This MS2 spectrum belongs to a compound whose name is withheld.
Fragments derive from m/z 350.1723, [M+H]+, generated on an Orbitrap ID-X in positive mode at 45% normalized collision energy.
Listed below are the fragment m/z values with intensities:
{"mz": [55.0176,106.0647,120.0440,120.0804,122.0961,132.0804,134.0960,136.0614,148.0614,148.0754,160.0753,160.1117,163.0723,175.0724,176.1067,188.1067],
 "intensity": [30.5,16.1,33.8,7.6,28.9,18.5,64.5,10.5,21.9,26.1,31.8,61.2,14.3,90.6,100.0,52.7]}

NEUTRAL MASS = 349.1651
PRECURSOR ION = C18H20N7O+
FRAGMENTS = 188.1067 C12H14NO+, 176.1067 C11H14NO+, 175.0724 C7H7N6+, 160.1117 C11H14N+, 134.0960 C9H12N+
FORMULA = C18H19N7O
RDBE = 13
GROUPS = amide; aniline nitrogen; benzene ring; pyrimidine
SMILES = CCN(C(=O)C1CN(c2cc(-n3cncn3)ncn2)C1)c1ccccc1
